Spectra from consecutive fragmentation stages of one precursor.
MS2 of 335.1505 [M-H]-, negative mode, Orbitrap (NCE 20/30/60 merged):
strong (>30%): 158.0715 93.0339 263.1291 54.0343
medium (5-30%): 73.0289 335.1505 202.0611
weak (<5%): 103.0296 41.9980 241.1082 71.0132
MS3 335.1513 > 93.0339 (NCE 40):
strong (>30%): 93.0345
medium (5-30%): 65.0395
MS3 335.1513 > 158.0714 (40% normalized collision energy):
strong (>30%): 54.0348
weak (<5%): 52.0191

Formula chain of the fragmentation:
C19H19N4O2- -(C13H14N4O)-> C6H5O-
C19H19N4O2- -(C10H11NO2)-> C9H8N3-
Chemical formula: C19H20N4O2
Resolved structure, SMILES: CC(Oc1ccccc1)C(=O)NCc1cc(-c2ccncc2)nn1C
